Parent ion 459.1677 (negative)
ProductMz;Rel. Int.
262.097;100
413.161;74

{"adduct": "[M+HCOO]-", "formula": "C24H22N4O3", "fragments": "413.161 C24H21N4O3-; 262.097 C16H12N3O-", "groups": "amide; carbamate; benzene ring; pyridine", "smiles": "CC(NC(=O)OCc1ccccc1)c1ccc(C(=O)Nc2ccnc3[nH]ccc23)cc1", "instrument": "Orbitrap ID-X", "collision_energy": "merged NCE 15/20/60"}
